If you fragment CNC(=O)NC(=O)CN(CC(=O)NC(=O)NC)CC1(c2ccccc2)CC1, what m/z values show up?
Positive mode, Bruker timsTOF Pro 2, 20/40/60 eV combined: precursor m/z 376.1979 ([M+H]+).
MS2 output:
strong (>30%): 345.1566 [C17H21N4O4+] 314.1148 [C16H16N3O4+] 131.0859 [C10H11+] 103.0547 [C8H7+] 91.0544 [C7H7+]
medium (5-30%): 215.0781 [C7H11N4O4+] 129.0701 [C10H9+] 116.0617 [C9H8+]
CCS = 267.6
